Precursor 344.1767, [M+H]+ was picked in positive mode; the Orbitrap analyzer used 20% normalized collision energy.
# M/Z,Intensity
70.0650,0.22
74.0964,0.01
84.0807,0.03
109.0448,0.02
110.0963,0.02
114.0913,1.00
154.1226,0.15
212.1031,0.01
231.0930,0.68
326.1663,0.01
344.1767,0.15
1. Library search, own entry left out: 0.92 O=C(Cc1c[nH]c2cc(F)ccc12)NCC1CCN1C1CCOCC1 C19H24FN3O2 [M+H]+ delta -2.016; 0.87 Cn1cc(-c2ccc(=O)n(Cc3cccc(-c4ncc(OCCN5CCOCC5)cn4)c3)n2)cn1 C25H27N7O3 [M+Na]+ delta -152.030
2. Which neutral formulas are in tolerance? C19H22FN3O2 (-0.5 ppm), C10H25N5O8 (-2.6 ppm), C22H21N3O (+2.8 ppm); 22 CHNOPSFCl formulas within 5 ppm
3. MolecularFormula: C19H22FN3O2
4. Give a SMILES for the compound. O=C(NCC1CCN1C1CCOCC1)c1cc(F)c2ncccc2c1
